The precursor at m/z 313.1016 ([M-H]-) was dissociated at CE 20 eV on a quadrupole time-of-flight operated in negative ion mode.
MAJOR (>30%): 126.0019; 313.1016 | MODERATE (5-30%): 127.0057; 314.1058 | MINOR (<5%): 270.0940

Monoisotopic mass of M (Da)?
314.1089
Which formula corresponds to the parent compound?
C17H18N2O2S
Structure, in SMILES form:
NC(=O)c1csc(C(=O)NC2(c3ccccc3)CCCC2)c1
